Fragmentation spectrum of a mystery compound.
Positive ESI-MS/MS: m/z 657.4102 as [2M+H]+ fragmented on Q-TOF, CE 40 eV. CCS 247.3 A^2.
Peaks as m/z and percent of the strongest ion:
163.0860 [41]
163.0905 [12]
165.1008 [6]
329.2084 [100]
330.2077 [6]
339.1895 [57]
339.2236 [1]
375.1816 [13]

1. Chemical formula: C17H24N6O
2. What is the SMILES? CC(C)Nc1ccc(C(=O)N2CCC(Cn3ccnn3)CC2)cn1
